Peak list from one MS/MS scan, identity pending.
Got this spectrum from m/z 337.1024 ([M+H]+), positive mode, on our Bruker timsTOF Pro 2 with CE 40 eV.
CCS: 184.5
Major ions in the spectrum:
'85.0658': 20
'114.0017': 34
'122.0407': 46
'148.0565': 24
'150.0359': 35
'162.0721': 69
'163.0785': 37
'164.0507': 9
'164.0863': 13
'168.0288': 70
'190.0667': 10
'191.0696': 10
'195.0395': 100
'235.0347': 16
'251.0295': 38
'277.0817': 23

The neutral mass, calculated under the [M+H]+ assumption, is 337.1024 - 1.0073 = 336.0951 Da.
Formula: C16H17FN2O3S, +2.2 ppm, RDBE 9 (one of 94 candidates at 10 ppm).
Diagnostic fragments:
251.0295 C11H8FN2O2S+, loss of C5H10O
195.0395 C9H8FN2S+, loss of C7H10O3
168.0288 C8H7FNS+, loss of C8H11NO3
162.0721 C10H9FN+, loss of C6H9NO3S
150.0359 C8H5FNO+, loss of C8H13NO2S
148.0565 C9H7FN+, loss of C7H11NO3S
122.0407 C7H5FN+, loss of C9H13NO3S
The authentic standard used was 2-cyclopropyl-N-{3-fluoro-4-[(4-methyl-1,3-thiazol-2-yl)oxy]phenyl}-2-methoxyacetamide, C16H17FN2O3S, SMILES COC(C(=O)Nc1ccc(Oc2nc(C)cs2)c(F)c1)C1CC1.
